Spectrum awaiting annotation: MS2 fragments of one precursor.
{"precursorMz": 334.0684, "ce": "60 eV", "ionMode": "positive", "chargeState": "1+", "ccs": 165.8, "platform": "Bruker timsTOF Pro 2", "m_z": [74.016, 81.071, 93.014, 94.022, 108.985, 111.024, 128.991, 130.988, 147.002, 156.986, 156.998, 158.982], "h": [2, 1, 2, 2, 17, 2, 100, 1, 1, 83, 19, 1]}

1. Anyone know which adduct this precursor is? [M+H]+
2. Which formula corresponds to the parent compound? C14H17ClFNO3S
3. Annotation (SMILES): CS(=O)(=O)C1CCCCC1NC(=O)c1ccc(F)cc1Cl
4. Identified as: 2-chloro-4-fluoro-N-[(1R,2R)-2-methanesulfonylcyclohexyl]benzamide
